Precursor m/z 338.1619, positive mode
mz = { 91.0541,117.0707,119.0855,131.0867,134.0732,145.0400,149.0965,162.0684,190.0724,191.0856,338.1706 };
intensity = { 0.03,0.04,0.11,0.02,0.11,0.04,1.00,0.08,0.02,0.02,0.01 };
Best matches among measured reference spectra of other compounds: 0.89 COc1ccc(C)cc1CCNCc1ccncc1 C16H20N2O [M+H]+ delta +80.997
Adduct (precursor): [M+H]+
Which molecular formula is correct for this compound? C18H19N5O2
Interpreted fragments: 149.0965 C10H13O+, 119.0855 C9H11+, 117.0707 C9H9+
How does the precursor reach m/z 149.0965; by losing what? C8H7N5O
Inferred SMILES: COc1ccc(C)cc1C(C)NC(=O)c1ccccc1-n1cnnn1
Instrument: Bruker timsTOF Pro 2
Which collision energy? 20 eV
Collision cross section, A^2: 258.9
